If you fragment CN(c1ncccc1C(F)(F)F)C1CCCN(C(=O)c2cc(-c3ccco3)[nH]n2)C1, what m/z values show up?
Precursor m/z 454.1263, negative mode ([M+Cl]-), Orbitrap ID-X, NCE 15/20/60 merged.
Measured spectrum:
big peaks (> 30 %)	418.150; 175.048
mid-size peaks (5–30 %)	242.093; 135.036
small peaks (≤ 5 %)	133.040
